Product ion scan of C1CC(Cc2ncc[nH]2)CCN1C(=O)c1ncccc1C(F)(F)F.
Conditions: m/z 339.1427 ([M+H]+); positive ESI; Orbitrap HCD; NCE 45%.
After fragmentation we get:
{"mz": [149.1075,192.1134,81.0448,144.0257,192.0271,82.0526,146.0214,339.1429,137.1075,148.0370,95.0605,121.0762],
 "intensity": [100,52,14,13,12,8,8,7,6,4,4,4],
 "ann": ["C9H13N2+","C10H14N3O+","C4H5N2+","","","C4H6N2+","C6H3F3N+","C16H18F3N4O+","C8H13N2+","C6H5F3N+","C5H7N2+","C7H9N2+"]}
